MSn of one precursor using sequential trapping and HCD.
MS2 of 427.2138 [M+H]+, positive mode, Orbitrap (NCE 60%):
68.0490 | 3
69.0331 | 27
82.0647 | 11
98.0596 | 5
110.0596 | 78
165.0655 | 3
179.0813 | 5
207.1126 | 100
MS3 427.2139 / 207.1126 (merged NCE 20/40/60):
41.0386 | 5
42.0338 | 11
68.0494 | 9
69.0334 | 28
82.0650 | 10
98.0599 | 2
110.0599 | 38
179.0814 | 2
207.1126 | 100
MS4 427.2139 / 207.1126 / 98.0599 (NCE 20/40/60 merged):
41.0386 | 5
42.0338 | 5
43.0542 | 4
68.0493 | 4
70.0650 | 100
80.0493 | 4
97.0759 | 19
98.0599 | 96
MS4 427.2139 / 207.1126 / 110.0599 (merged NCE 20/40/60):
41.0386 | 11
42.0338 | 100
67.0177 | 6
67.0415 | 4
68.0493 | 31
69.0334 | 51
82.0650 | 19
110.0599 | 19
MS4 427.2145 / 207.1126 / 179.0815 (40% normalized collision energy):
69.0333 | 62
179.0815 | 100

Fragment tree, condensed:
C23H28FN4O3+, minus C12H13FN2O gives C11H15N2O2+, minus C2H4 gives C9H11N2O2+
Give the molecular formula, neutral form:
C23H27FN4O3
Candidate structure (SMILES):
C(Cc1c(C)nc2n(c1=O)CCCC2O)N1CCC(c2noc3cc(F)ccc23)CC1
Name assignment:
Paliperidone
